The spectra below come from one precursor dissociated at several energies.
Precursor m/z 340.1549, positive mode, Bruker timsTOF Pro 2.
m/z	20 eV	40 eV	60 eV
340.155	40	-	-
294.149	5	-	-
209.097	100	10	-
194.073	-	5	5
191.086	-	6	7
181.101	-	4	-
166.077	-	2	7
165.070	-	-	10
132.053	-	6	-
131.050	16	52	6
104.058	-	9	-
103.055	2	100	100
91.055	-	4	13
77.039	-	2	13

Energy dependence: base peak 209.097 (C15H13O+) at low CE -> 103.055 (C8H7+) at high CE.
1. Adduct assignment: [M+H]+
2. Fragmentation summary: 209.097 C15H13O+, 131.050 C9H7O+, 103.055 C8H7+, 91.055 C7H7+, 77.039 C6H5+
3. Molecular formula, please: C20H21NO4
4. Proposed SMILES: O=C(O)C1CN(C(=O)c2ccccc2CCc2ccccc2)CCO1
5. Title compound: 4-[2-(2-phenylethyl)benzoyl]morpholine-2-carboxylic acid
